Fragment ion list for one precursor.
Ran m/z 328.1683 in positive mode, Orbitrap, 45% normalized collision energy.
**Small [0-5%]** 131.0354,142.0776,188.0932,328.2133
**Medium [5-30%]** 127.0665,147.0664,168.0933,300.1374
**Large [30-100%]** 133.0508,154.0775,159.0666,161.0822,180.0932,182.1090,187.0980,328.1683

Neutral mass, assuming [M+H]+: 328.1683 - 1.0073 = 327.1610 Da.
17 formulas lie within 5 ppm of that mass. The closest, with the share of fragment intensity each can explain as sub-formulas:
C18H21F4N 0.0 ppm, 59%
C16H18FN7 +0.8 ppm, 100%
C9H26N7O2PS +1.2 ppm, 60%
C13H19F2N7O -2.7 ppm, 100%
C15H23ClFN5 -4.8 ppm, 68%
Equal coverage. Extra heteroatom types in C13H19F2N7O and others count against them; C16H18FN7 stands (+0.8 ppm, RDBE 11).
Which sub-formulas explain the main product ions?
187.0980 C10H11N4+, loss of C6H8FN3
182.1090 C9H13FN3+, loss of C7H6N4
180.0932 C9H11FN3+, loss of C7H8N4
168.0933 C8H11FN3+, loss of C8H8N4
161.0822 C8H9N4+, loss of C8H10FN3
159.0666 C8H7N4+, loss of C8H12FN3
154.0775 C7H9FN3+, loss of C9H10N4
147.0664 C7H7N4+, loss of C9H12FN3
133.0508 C6H5N4+, loss of C10H14FN3
Annotated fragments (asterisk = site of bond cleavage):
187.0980 *CCCN(CC*)c1nccc(C#N)n1
The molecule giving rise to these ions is CCc1ncnc(N2CCCN(c3nccc(C#N)n3)CC2)c1F (C16H18FN7).
